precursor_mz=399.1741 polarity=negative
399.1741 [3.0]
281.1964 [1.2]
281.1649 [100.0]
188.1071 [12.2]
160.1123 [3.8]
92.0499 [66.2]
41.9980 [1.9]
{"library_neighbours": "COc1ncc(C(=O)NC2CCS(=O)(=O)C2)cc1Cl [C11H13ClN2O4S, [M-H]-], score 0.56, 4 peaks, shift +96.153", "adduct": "[M-H]-", "formula": "C22H28N2O3S", "smiles": "CC(C)(C)c1ccc(CN(C(=O)Nc2ccccc2)C2CCS(=O)(=O)C2)cc1", "instrument": "Orbitrap ID-X", "collision_energy": "NCE 15%"}
